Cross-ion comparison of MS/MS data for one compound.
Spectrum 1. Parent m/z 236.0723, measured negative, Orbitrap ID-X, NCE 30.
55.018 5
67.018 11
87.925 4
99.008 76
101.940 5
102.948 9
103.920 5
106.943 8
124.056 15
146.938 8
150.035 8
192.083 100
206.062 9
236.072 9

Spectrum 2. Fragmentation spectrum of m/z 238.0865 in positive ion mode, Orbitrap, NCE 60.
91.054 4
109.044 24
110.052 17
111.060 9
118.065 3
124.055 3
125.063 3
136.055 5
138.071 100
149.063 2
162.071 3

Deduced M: 237.0796 from 236.0723 as [M-H]-, 237.0792 from 238.0865 as [M+H]+.
1. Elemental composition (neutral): C12H12FNO3
2. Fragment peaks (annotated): from the [M-H]- precursor, 206.062 C11H9FNO2-; 192.083 C11H11FNO-; 124.056 C7H7FN-; 99.008 C4H3O3-; 67.018 C4H3O-
3. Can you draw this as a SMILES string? Cc1cc(N2CC(C(=O)O)CC2=O)ccc1F
